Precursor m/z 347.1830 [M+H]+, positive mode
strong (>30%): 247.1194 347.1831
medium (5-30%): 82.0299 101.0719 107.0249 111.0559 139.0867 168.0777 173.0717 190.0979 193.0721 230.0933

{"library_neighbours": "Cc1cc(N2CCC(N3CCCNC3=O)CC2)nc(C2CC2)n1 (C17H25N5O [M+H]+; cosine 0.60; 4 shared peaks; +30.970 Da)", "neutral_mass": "346.1753", "candidate_formulas": "C16H22N6O3 (+1.1 ppm), C21H24F2O2 (+3.7 ppm), C15H26N2O7 (+5.0 ppm); 48 CHNOPSFCl formulas within 10 ppm", "formula": "C16H22N6O3", "fragments": "247.1194 C12H15N4O2+; 193.0721 C8H9N4O2+; 168.0777 C7H10N3O2+; 107.0249 C5H3N2O+; 101.0719 C4H9N2O+", "smiles": "CN1CCN(C2CCN(c3c(C#N)c(=O)n(C)c(=O)n3C)CC2)C1=O", "instrument": "Bruker timsTOF Pro 2", "collision_energy": "20/40/60 eV combined", "ccs": "180.1"}
